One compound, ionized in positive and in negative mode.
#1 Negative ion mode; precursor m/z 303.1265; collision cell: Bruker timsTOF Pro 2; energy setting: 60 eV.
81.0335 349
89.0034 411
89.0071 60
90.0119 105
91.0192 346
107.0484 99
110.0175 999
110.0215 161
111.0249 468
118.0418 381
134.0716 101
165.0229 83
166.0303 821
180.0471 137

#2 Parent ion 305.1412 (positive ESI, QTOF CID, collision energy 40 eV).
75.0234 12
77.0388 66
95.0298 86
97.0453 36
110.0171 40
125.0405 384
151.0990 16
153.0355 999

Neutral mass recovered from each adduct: 304.1338 from 303.1265 as [M-H]-, 304.1339 from 305.1412 as [M+H]+.
Question: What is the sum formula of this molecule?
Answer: C15H17FN4O2
Question: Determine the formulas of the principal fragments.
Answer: from the [M-H]- precursor, 134.0716 C7H8N3-; 111.0249 C6H4FO-; 91.0192 C6H3O-; 89.0034 C6HO-; 81.0335 C5H5O-
Question: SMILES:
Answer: COc1cc(C(=O)N2CCCCC2c2nc[nH]n2)ccc1F
Question: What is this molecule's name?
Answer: 1-(4-fluoro-3-methoxybenzoyl)-2-(1H-1,2,4-triazol-3-yl)piperidine
